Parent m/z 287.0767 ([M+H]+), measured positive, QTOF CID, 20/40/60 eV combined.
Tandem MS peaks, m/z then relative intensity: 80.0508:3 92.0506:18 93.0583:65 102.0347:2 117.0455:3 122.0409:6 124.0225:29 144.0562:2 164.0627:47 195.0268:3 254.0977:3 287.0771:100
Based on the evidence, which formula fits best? C14H11FN4S. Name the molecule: 3-({[5-(2-fluorophenyl)-4H-1,2,4-triazol-3-yl]sulfanyl}methyl)pyridine. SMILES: Fc1ccccc1-c1nnc(SCc2cccnc2)[nH]1.
